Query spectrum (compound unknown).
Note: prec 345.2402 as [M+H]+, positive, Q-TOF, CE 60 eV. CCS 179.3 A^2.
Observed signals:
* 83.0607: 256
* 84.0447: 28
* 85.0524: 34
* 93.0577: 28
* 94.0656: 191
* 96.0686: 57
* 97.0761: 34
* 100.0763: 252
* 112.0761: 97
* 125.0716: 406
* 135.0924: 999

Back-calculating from [M+H]+, 345.2402 - 1.0073 yields a neutral mass of 344.2329 Da.
Within 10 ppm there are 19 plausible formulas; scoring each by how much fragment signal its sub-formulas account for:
C18H28N6O +1.3 ppm, 100%
C15H29FN6O2 -2.0 ppm, 100%
C16H33N4O2P -3.5 ppm, 100%
C15H32N6OS -8.4 ppm, 100%
C18H33FN2OS +9.2 ppm, 100%
Equal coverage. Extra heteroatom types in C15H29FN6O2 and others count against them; C18H28N6O stands (+1.3 ppm, RDBE 8).
Fragment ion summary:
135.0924 C8H11N2+, loss of C10H18N4O
125.0716 C6H9N2O+, loss of C12H20N4
100.0763 C5H10NO+, loss of C13H19N5; methylene-morpholinium
94.0656 C6H8N+, loss of C12H21N5O
83.0607 C4H7N2+, loss of C14H22N4O
Proposed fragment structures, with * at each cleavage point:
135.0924 *C(C)c1cnc(C)nc1C
125.0716 *NCC1OCCN(C)C1*
100.0763 *C1OCCN(C)C1*
83.0607 *c1cncn1C
Identified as Cc1ncc(C(C)NCC2OCCN(C)C2c2cncn2C)c(C)n1 (molecular formula C18H28N6O).
Isomeric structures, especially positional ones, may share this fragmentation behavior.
